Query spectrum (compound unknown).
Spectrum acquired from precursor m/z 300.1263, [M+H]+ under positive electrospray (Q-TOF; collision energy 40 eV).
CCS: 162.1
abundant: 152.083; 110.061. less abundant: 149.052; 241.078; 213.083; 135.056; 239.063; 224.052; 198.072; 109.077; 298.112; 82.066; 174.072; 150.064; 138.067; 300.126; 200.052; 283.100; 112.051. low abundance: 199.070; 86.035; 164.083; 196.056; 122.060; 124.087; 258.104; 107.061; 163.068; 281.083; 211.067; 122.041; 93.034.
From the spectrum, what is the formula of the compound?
C15H14FN5O
Inferred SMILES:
N#Cc1c(F)cccc1N1CCC(c2cc(O)nc(N)n2)C1
